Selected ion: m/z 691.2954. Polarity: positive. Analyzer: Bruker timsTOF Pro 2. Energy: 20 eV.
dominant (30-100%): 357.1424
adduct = [2M+Na]+
neutral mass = 334.1529
formula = C17H22N2O5
precursor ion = C34H44N4NaO10+
fragments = 357.1424 C17H22N2NaO5+
rdbe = 8
